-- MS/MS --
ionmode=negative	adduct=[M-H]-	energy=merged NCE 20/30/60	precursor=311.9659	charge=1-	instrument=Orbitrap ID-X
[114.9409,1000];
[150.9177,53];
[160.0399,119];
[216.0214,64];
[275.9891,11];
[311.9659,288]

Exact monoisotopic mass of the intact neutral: 312.9731
Peak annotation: 160.0399 C9H6NO2-; 150.9177 C4HCl2S-; 114.9409 C4ClS-
Which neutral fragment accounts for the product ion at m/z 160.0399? C4H2Cl2S
Give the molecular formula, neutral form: C13H9Cl2NO2S
How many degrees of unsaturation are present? 9
Proposed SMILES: CC(=O)c1ccc(NC(=O)c2cc(Cl)sc2Cl)cc1
